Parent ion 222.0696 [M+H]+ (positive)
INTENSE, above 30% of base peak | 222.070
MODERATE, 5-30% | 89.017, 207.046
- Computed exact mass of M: 221.0623
- Which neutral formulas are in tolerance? C10H11N3OS (+0.2 ppm), C9H13ClFNO2 (+2.0 ppm), C8H13FNO3P (+2.8 ppm), C7H12FN3O2S (-5.0 ppm)
- Top-ranked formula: C10H11N3OS
- Precursor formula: C10H12N3OS+
- Assigned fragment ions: 207.046 C9H9N3OS+
- Neutral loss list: CH3 (a methyl radical) to 207.046
- Suggested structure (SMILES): COc1ccccc1-c1nc(SC)n[nH]1
- MS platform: Orbitrap ID-X
- CE: 20% (normalized)
